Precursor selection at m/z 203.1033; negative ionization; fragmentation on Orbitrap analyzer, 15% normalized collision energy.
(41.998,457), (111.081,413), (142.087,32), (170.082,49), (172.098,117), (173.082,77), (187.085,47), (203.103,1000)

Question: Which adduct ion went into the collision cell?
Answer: [M-H]-
Question: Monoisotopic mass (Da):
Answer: 204.1110
Question: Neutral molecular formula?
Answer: C8H16N2O4
Question: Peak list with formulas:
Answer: 187.085 C8H13NO4-, 172.098 C8H14NO3-, 170.082 C8H12NO3-, 111.081 C7H11O-, 41.998 CNO-
Question: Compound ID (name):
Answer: Suberohydroxamic acid
Question: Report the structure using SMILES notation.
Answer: O=C(CCCCCCC(=O)NO)NO
